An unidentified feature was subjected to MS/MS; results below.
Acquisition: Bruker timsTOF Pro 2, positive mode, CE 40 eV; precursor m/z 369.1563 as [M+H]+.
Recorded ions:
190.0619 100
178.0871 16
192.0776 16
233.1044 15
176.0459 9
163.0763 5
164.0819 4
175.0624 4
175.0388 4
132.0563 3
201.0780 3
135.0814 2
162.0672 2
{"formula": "C19H20N4O4", "groups": "amide, methoxy, benzene ring, pyridine, pyrazole", "smiles": "COc1ccc2c(c1)OCCN(C(=O)c1cnc3c(cnn3C)c1OC)C2"}
